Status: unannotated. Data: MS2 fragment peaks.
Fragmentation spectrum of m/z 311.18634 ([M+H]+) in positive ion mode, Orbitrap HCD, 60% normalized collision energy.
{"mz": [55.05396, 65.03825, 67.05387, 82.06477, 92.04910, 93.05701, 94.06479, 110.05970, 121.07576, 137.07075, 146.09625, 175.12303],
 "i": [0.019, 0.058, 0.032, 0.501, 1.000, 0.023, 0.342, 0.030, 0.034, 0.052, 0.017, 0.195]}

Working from [M+H]+: M = 311.18634 - 1.0073 = 310.1791 Da.
Neutral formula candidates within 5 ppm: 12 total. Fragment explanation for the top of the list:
C18H22N4O -1.0 ppm, 100%
C11H19FN10 +4.0 ppm, 96%
C15H23FN4O2 -4.6 ppm, 100%
Fragment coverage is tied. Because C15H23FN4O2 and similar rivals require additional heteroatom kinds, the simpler C18H22N4O is chosen (-1.0 ppm; RDBE 10).
Candidate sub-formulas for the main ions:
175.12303 C11H15N2+, loss of C7H8N2O
137.07075 C7H9N2O+, loss of C11H14N2
121.07576 C7H9N2+, loss of C11H14N2O
94.06479 C6H8N+, loss of C12H15N3O
92.04910 C6H6N+, loss of C12H17N3O
82.06477 C5H8N+, loss of C13H15N3O
65.03825 C5H5+, loss of C13H18N4O
The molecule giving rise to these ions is O=c1ccc(C2CC2)nn1C1CCN(Cc2cccnc2)CC1 (C18H22N4O).
